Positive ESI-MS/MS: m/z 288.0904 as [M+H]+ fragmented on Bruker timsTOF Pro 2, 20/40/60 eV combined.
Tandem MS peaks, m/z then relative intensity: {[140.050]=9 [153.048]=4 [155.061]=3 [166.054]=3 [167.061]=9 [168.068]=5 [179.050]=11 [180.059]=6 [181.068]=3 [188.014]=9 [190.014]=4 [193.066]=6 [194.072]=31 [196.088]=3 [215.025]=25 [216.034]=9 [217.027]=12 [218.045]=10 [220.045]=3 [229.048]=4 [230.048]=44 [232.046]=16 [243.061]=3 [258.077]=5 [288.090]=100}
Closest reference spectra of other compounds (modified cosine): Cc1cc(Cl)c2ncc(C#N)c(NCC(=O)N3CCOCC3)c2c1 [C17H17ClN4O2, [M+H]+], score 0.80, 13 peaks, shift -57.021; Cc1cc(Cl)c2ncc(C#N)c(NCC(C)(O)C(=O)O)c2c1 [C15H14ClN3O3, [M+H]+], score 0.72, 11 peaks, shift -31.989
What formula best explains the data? C15H14ClN3O
Fragmentation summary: 230.048 C12H9ClN3+; 216.034 C11H7ClN3+; 194.072 C12H8N3+; 167.061 C11H7N2+; 140.050 C10H6N+
If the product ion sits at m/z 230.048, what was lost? C3H6O
Substructures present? alcohol, nitrile, benzene ring, pyridine, aryl chloride
What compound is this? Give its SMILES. Cc1cc(Cl)c2ncc(C#N)c(N3CC(CO)C3)c2c1
